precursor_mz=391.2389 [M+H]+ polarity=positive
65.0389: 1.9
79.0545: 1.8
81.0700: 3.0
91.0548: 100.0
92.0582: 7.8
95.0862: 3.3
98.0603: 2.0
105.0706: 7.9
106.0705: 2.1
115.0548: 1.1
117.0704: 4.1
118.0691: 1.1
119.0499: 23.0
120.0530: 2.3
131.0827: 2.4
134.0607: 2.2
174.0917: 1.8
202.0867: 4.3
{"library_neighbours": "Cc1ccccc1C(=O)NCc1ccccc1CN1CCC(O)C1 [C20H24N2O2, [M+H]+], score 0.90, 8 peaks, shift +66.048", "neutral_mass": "390.2307", "candidate_formulas": "C25H30N2O2 (+2.3 ppm), C22H34N2O2S (-6.3 ppm), C20H28F2N6 (-7.0 ppm); 47 CHNOPSFCl formulas within 10 ppm", "formula": "C25H30N2O2", "diagnostic_ions": "91.0548 = benzyl/tropylium", "groups": "amide, lactam, benzene ring", "smiles": "C(NC(=O)c1cccc(CN2CCCC2=O)c1)(c1ccccc1)C1CCCCC1", "instrument": "Bruker timsTOF Pro 2", "collision_energy": "60 eV", "ccs": "198.9"}
